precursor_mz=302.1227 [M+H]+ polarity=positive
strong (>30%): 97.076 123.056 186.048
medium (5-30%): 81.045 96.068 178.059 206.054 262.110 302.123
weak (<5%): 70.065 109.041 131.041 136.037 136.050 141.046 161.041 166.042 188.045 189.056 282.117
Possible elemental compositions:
C12H14F3N5O (+1.3 ppm), C11H21F2NO4S (-1.7 ppm), C9H16ClN9O (-4.0 ppm), C10H20FNO8 (-6.2 ppm); 33 CHNOPSFCl formulas within 10 ppm
Formula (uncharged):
C12H14F3N5O
Resolved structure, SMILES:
Cc1cc(C(=O)Nc2c(C)c(C(F)(F)F)nn2C)n(C)n1
State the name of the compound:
N-[1,4-dimethyl-3-(trifluoromethyl)-1H-pyrazol-5-yl]-1,3-dimethyl-1H-pyrazole-5-carboxamide
Which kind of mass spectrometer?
Bruker timsTOF Pro 2
Collision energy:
40 eV
Collision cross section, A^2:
164.2
